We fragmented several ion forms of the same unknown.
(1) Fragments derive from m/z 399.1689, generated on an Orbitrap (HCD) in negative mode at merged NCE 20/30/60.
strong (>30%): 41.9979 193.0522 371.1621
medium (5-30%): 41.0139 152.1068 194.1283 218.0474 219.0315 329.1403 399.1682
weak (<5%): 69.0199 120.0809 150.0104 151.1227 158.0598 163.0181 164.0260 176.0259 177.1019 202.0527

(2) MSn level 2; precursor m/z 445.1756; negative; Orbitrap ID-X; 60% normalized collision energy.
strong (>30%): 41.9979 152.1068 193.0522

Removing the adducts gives 400.1762 from 399.1689 as [M-H]-, 400.1774 from 445.1756 as [M+HCOO]-.
FORMULA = C20H25ClN6O
FRAGMENTS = from the [M-H]- precursor, 41.9979 CNO-
SMILES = O=C(CC1(Cn2cnnn2)CCCCC1)NCCc1c[nH]c2ccc(Cl)cc12
